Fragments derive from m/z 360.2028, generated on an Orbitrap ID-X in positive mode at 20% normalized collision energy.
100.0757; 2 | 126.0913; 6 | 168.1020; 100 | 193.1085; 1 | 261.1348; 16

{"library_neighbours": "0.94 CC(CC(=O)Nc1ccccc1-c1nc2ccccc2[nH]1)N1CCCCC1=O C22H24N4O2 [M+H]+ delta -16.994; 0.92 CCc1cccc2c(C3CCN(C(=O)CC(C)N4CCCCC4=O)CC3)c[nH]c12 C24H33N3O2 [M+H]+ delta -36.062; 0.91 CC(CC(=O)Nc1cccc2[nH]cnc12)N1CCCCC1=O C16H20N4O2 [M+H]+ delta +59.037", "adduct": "[M+H]+", "neutral_mass": "359.1957", "formula": "C18H25N5O3", "fragments": "261.1348 C13H17N4O2+; 168.1020 C9H14NO2+; 126.0913 C7H12NO+", "smiles": "Cc1cc2c(c(NC(=O)CC(C)N3CCCCC3=O)nn2C)c(=O)n1C"}
